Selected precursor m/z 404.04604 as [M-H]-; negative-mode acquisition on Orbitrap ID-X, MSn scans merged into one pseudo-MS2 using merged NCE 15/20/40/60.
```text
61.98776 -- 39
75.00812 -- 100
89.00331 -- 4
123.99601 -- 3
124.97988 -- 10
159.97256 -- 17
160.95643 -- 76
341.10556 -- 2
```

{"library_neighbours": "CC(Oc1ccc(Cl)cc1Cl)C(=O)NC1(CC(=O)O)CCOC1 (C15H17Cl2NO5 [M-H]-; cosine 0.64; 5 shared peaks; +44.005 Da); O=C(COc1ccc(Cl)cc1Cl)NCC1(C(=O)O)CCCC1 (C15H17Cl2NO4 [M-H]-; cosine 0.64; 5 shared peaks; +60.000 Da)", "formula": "C20H17Cl2NO4", "fragments": "160.95643 C6H3Cl2O-, 124.97988 C6H2ClO-, 89.00331 C6HO-", "smiles": "O=C(COc1ccc(Cl)cc1Cl)NCC(O)c1ccc(-c2ccco2)cc1"}
